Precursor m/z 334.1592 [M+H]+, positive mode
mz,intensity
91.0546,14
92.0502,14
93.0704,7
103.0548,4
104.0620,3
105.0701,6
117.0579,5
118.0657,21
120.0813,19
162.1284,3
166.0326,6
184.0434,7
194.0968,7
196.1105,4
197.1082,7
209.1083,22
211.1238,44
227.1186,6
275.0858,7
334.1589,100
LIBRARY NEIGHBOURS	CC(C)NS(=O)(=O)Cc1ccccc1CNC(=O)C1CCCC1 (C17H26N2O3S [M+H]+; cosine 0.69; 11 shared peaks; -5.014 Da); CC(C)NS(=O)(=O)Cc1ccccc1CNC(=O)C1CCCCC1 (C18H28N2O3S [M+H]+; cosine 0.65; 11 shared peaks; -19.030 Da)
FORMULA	C17H23N3O2S
PRECURSOR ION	C17H24N3O2S+
FRAGMENTS	275.0858 C14H15N2O2S+; 211.1238 C14H15N2+; 209.1083 C14H13N2+; 120.0813 C8H10N+; 118.0657 C8H8N+; 93.0704 C7H9+; 92.0502 C6H6N+; 91.0546 C7H7+
SMILES	Cc1cccc(NCc2ccccc2CS(=O)(=O)NC(C)C)n1
INSTRUMENT	Bruker timsTOF Pro 2
COLLISION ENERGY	stepped 20/40/60 eV
CCS	174.5
